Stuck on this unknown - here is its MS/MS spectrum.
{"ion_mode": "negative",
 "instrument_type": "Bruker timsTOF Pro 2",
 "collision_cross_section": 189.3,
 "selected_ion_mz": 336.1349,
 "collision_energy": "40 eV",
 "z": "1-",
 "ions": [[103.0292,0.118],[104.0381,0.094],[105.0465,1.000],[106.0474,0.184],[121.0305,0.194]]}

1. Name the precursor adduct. [M-H]-
2. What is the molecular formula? C19H19N3O3
3. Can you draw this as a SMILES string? Cn1cc(C#N)cc1C(=O)NC(c1ccc2c(c1)OCCO2)C1CC1
